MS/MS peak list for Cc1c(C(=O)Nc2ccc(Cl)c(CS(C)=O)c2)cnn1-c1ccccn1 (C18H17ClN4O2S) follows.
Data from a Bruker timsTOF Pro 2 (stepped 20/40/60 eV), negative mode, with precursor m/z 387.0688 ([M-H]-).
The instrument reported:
Mass,rel_int
93.0459,13.1
139.0195,15.1
158.0722,15.7
184.0520,5.3
324.0778,100.0
387.0676,8.8
